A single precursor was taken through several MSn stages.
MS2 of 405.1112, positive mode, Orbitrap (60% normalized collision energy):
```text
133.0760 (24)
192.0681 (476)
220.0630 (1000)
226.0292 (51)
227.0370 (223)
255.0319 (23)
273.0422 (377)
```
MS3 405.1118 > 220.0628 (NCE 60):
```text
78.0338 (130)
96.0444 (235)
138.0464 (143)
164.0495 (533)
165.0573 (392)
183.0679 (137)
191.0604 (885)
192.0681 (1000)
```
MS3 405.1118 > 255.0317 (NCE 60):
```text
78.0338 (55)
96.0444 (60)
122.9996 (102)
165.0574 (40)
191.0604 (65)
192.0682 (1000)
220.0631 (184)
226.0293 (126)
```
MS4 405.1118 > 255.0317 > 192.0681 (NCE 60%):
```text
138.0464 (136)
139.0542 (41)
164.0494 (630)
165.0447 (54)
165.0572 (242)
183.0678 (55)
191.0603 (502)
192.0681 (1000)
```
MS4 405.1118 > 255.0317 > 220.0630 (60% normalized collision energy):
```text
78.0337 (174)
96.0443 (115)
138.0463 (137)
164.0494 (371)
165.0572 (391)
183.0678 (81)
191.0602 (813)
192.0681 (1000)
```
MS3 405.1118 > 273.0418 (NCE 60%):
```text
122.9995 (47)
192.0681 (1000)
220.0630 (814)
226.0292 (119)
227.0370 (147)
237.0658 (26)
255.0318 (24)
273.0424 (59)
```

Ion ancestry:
C22H18ClN4O2+ -(C8H10N2O)-> C14H8ClN2O+ -(CClO)-> C13H8N2+
C22H18ClN4O2+ -(C8H10N2O)-> C14H8ClN2O+ -(Cl)-> C14H8N2O+
Adduct	[M+H]+
Formula	C22H17ClN4O2
Name	3-(4-CHLOROPHENYL)-N-(4-ACETAMIDOPHENYL)IMIDAZO[1,2-A]PYRIDINE-2-CARBOXAMIDE
Smiles	CC(=O)Nc1ccc(NC(=O)c2nc3ccccn3c2-c2ccc(Cl)cc2)cc1
